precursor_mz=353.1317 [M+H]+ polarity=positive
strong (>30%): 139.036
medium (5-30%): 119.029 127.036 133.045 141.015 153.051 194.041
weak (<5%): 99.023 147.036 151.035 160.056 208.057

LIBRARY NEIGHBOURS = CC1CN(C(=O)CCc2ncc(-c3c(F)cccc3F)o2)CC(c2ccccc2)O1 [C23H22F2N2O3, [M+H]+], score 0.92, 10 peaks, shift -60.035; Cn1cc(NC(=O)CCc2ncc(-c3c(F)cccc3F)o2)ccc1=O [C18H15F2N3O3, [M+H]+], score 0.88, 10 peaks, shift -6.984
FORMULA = C17H18F2N2O4
RDBE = 9
SMILES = O=C(CCc1ncc(-c2c(F)cccc2F)o1)NCC1COCCO1
INSTRUMENT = Bruker timsTOF Pro 2
COLLISION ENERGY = 60 eV
CCS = 186.6
